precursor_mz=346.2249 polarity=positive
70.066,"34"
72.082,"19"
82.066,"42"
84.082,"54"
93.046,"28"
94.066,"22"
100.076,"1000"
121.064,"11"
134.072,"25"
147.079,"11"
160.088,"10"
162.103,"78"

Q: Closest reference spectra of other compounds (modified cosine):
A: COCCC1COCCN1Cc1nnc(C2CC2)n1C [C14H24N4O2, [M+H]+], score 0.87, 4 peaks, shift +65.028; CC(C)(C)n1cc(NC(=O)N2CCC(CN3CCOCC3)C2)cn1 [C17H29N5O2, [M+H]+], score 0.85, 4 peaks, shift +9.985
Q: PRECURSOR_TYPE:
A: [M+H]+
Q: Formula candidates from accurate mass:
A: C17H32ClN3O2 (-2.0 ppm), C18H27N5O2 (+3.3 ppm), C18H35NOS2 (+4.7 ppm), C15H31ClF3N3 (+5.1 ppm), C13H25F2N9 (-7.2 ppm); 17 CHNOPSFCl formulas within 10 ppm
Q: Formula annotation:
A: C18H27N5O2
Q: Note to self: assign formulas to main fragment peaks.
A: 162.103 C9H12N3+; 100.076 C5H10NO+; 84.082 C5H10N+
Q: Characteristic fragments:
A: 100.076 = methylene-morpholinium, 70.066 = pyrrolinium (proline/pyrrolidine immonium)
Q: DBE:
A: 8
Q: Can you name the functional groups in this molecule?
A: amide; tertiary amine; morpholine; pyrrolidine
Q: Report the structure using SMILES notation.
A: O=C(C1CCCN1Cc1nnc(C2CC2)n1C1CC1)N1CCOCC1
Q: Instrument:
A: Bruker timsTOF Pro 2
Q: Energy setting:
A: 60 eV
Q: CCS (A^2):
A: 187.4
